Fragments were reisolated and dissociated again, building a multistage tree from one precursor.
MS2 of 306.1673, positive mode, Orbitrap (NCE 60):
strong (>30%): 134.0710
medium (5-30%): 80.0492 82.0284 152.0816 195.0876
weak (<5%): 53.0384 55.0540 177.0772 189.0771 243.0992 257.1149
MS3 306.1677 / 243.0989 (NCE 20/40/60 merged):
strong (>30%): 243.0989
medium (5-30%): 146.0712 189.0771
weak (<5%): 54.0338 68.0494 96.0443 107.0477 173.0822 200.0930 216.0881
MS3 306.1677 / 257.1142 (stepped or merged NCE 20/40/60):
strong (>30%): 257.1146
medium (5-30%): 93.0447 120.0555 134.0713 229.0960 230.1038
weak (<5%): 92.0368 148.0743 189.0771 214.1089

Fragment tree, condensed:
C13H20N7O2+, minus C2H9NO gives C11H11N6O+
C13H20N7O2+, minus CH7NO gives C12H13N6O+
1. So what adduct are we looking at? [M+H]+
2. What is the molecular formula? C13H19N7O2
3. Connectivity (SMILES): COCc1nc2n(n1)CC(NC(=O)Nc1cnn(C)c1)CC2
